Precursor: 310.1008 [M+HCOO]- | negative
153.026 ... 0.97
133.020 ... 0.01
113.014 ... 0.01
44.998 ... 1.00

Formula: C13H13F2N3O
Precursor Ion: C14H14F2N3O3-
Smiles: O=C(CCn1cnc2cc(F)c(F)cc21)NC1CC1
Instrument: Orbitrap ID-X
Collision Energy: 60% (normalized)
